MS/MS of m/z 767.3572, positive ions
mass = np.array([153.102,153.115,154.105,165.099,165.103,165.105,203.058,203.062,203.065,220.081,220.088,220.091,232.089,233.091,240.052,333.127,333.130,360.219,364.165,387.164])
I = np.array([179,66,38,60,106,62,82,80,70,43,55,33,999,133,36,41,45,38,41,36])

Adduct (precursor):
[2M+H]+
MolecularFormula:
C20H22FN5O2
Assign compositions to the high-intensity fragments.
232.089 C12H11FN3O+, 165.103 C9H13N2O+, 153.102 C8H13N2O+
Structure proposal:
Cc1c(C(=O)NCC2CCCOC2c2cn[nH]c2)cnn1-c1ccc(F)cc1
Which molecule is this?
rac-1-(4-fluorophenyl)-5-methyl-N-{[(2R,3S)-2-(1H-pyrazol-4-yl)oxan-3-yl]methyl}-1H-pyrazole-4-carboxamide
MS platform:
Bruker timsTOF Pro 2
Which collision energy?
60 eV
CCS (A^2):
270.9
